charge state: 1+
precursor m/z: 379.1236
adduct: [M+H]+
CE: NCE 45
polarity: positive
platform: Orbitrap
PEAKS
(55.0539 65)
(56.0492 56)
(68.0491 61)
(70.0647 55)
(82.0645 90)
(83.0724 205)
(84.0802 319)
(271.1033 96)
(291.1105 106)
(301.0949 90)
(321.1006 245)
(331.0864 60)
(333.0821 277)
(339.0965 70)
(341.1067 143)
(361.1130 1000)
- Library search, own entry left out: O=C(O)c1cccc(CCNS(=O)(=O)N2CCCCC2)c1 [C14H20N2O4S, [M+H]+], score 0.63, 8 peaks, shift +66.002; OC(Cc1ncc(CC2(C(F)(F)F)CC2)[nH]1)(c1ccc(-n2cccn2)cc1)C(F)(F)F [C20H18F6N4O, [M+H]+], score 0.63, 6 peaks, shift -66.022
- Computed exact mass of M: 378.1167
- Which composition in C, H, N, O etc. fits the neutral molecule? C17H16F6N2O
- Which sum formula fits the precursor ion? C17H17F6N2O+
- Which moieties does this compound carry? alcohol; secondary amine; benzene ring; pyridine; piperidine; trifluoromethyl
- SMILES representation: OC(c1cc(C(F)(F)F)nc2c(C(F)(F)F)cccc12)C1CCCCN1
- Identify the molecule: mefloquine
